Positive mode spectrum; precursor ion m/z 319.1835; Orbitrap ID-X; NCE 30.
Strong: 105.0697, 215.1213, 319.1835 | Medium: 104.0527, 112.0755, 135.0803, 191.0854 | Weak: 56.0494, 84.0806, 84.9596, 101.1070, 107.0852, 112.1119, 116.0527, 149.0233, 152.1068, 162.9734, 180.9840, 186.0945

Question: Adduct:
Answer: [M+H]+
Question: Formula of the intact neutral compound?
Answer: C18H26N2OS
Question: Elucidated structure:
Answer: CC(c1ccccc1)N1CCCC(C(=O)N2CCSCC2)C1
